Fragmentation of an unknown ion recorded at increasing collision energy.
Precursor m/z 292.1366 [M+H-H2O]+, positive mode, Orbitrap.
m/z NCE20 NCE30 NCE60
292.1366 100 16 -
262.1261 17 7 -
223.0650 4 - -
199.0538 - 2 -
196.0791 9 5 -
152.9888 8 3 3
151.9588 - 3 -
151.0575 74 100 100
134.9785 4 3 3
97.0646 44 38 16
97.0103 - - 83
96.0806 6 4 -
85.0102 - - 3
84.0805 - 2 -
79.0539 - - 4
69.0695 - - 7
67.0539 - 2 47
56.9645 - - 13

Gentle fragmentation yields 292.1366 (C16H22NO2S+) as the main ion, while stronger fragmentation makes 151.0575 (C9H11S+) the main ion.
fragments: 262.1261 C15H20NOS+, 151.0575 C9H11S+, 97.0646 C6H9O+, 97.0103 C5H5S+, 67.0539 C5H7+
formula: C16H23NO3S
smiles: O=C(NCC1(O)CCOCC1)C1(c2cccs2)CCCC1
